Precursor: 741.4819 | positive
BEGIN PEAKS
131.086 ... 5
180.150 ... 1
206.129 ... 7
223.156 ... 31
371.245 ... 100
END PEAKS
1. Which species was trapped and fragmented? [2M+H]+
2. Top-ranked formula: C21H30N4O2
3. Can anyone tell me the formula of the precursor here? C42H61N8O4+
4. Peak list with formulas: 371.245 C21H31N4O2+, 223.156 C11H19N4O+, 206.129 C11H16N3O+, 131.086 C10H11+
5. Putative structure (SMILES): O=C(NC(CCCO)c1ccccc1)N1CCc2c(nc(C(C)C)n2C)C1
6. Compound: N-(4-hydroxy-1-phenylbutyl)-1-methyl-2-(propan-2-yl)-1H,4H,5H,6H,7H-imidazo[4,5-c]pyridine-5-carboxamide
7. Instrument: Bruker timsTOF Pro 2
8. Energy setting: 20/40/60 eV combined
9. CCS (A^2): 266.4
